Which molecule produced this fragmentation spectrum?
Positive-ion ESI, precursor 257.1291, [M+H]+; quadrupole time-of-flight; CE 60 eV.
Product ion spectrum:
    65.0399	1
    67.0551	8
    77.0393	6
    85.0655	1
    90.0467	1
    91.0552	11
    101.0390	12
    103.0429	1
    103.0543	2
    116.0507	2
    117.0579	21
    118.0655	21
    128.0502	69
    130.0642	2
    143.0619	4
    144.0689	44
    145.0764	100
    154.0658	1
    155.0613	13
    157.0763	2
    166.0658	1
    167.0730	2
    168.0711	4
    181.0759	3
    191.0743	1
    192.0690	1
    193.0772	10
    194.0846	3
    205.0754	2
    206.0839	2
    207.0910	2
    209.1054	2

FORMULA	C15H16N2O2
SMILES	O=C(Nc1cccc2cccnc12)C1CCOCC1
